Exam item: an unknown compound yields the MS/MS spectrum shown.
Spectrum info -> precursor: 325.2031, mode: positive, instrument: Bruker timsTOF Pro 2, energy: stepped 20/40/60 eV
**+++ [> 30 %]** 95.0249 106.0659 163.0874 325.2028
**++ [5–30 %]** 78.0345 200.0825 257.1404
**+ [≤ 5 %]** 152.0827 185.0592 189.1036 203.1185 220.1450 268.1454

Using [M+H]+, the arithmetic 325.2031 - 1.0073 gives 324.1958 Da for M.
Got 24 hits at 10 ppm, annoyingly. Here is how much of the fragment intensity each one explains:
C16H25FN4O2 -1.0 ppm, 90%
C19H24N4O +2.5 ppm, 100%
C17H29N2O2P -2.6 ppm, 87%
C16H28N4OS -7.9 ppm, 90%
Chosen: C19H24N4O. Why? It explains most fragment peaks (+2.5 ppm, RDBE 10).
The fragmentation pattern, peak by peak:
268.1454 C16H18N3O+, loss of C3H7N
257.1404 C14H17N4O+, loss of C5H8
220.1450 C12H18N3O+, loss of C7H7N
200.0825 C11H10N3O+, loss of C8H15N
163.0874 C9H11N2O+, loss of C10H14N2
152.0827 C7H10N3O+, loss of C12H15N
106.0659 C7H8N+, loss of C12H17N3O
95.0249 C4H3N2O+, loss of C15H22N2
78.0345 C5H4N+, loss of C14H21N3O
Possible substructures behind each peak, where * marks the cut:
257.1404 *n1nccc1C(=O)N(C1CC1)C(C)c1ccccn1
220.1450 *N(C(=O)c1ccnn1C1CCCC1)C1CC1
163.0874 *C(=O)c1ccnn1C1CCCC1
152.0827 *N(C(=O)c1ccnn1*)C1CC1
Note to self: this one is CC(c1ccccn1)N(C(=O)c1ccnn1C1CCCC1)C1CC1, C19H24N4O.
